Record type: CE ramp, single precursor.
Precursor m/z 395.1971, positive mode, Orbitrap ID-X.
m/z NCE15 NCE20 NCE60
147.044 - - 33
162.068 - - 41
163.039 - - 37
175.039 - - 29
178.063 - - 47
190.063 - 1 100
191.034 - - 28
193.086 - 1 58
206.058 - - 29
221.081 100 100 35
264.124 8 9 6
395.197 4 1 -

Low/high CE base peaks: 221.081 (C12H13O4+) / 190.063 (C11H10O3+).
Q: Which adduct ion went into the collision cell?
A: [M+H]+
Q: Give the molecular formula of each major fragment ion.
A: 221.081 C12H13O4+, 206.058 C11H10O4+, 193.086 C11H13O3+, 190.063 C11H10O3+, 178.063 C10H10O3+, 175.039 C10H7O3+, 163.039 C9H7O3+, 162.068 C10H10O2+
Q: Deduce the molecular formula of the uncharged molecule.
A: C23H26N2O4
Q: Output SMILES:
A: COc1cc(C=CC(=O)NCCn2c(C)cc3ccccc32)cc(OC)c1OC
Q: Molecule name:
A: TG4-155
